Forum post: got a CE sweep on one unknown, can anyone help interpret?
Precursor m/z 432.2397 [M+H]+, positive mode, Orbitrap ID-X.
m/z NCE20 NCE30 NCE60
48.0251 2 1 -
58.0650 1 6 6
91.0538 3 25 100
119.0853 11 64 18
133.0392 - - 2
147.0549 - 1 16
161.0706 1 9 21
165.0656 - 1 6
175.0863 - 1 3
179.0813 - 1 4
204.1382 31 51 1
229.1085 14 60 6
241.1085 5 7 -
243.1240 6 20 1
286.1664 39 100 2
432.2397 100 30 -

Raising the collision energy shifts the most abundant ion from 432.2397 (C25H30N5O2+) to 91.0538 (C7H7+).
Q: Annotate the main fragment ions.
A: 286.1664 C15H20N5O+; 243.1240 C13H15N4O+; 229.1085 C12H13N4O+; 204.1382 C13H18NO+; 119.0853 C9H11+; 91.0538 C7H7+
Q: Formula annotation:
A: C25H29N5O2
Q: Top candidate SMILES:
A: CCC(C(=O)N1CCCN(c2ncccc2-c2nc(C3CC3)no2)CC1)c1ccccc1
Q: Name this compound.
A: 1-{4-[3-(3-CYCLOPROPYL-1,2,4-OXADIAZOL-5-YL)PYRIDIN-2-YL]-1,4-DIAZEPAN-1-YL}-2-PHENYLBUTAN-1-ONE
